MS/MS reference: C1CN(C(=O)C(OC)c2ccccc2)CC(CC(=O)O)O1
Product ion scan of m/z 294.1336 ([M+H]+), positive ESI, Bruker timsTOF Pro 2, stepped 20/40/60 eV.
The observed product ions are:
BEGIN PEAKS
• 85.0283 (I=25) C4H5O2+
• 91.0543 (I=8) C7H7+
• 105.0700 (I=20) C8H9+
• 106.0649 (I=5) C7H8N+
• 132.0811 (I=7) C9H10N+
• 150.0916 (I=20) C9H12NO+
• 234.1132 (I=100) C13H16NO3+
• 262.1077 (I=8) C14H16NO4+
END PEAKS
Collision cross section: 161.7
